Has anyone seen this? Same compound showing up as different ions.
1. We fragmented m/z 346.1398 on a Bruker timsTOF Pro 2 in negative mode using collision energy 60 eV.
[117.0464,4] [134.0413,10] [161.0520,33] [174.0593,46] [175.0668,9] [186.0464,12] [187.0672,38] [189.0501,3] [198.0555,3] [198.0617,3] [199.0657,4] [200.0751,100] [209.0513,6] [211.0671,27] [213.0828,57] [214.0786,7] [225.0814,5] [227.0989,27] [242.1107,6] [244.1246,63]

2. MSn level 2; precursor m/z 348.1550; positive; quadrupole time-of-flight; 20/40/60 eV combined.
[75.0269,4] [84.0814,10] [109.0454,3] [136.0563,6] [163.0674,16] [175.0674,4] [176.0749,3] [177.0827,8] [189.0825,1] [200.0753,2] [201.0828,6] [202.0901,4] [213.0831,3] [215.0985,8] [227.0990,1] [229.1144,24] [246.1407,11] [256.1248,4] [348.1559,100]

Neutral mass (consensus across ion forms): 347.1471 from 346.1398 as [M-H]-, 347.1477 from 348.1550 as [M+H]+
1. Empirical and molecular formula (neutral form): C18H22FN3OS
2. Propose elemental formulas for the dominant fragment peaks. from the [M-H]- precursor, 244.1246 C14H15FN3-, 213.0828 C13H10FN2-, 200.0751 C12H9FN2-, 187.0672 C11H8FN2-, 174.0593 C10H7FN2-
3. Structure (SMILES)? C(=O)(C(C)SC)N1CCCCC1c1ncc(-c2cccc(F)c2)[nH]1
